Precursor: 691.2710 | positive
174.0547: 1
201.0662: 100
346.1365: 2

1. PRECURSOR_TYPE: [2M+H]+
2. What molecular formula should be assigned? C17H19N3O5
3. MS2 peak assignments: 201.0662 C11H9N2O2+
4. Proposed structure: c1cc(OC)ccc1-c1n[nH]cc1C(=O)N1CCOC(CC(=O)O)C1
5. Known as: 2-{4-[3-(4-methoxyphenyl)-1H-pyrazole-4-carbonyl]morpholin-2-yl}acetic acid
6. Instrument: Bruker timsTOF Pro 2
7. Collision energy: 60 eV
8. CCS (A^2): 252.0
